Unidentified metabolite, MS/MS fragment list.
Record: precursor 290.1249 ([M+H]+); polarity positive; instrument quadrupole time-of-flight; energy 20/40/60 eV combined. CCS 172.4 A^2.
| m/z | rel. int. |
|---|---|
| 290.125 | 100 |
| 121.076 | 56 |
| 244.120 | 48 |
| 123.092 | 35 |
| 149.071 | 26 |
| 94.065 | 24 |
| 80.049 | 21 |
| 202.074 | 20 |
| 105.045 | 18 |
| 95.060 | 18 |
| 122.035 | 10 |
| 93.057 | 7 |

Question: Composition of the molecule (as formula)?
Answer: C13H15N5O3
Question: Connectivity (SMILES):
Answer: Cn1ncc(C2CC2)c1C(=O)Nc1cnn(CC(=O)O)c1
